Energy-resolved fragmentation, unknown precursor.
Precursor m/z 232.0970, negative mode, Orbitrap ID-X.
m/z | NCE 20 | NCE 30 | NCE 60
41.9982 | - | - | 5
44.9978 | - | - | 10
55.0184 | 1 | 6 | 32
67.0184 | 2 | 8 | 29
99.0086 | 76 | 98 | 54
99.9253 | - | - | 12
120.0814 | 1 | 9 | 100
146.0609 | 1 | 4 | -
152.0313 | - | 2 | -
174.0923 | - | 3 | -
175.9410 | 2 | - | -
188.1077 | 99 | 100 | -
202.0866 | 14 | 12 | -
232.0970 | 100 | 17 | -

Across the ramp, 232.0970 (C13H14NO3-) is the base peak at the low end and 120.0814 (C8H10N-) at the high end.
ADDUCT	[M-H]-
FRAGMENTS	202.0866 C12H12NO2-; 188.1077 C12H14NO-; 120.0814 C8H10N-; 99.0086 C4H3O3-; 67.0184 C4H3O-; 55.0184 C3H3O-
FORMULA	C13H15NO3
SMILES	O=C1CC(C(=O)O)CN1c1ccc(C)c(C)c1
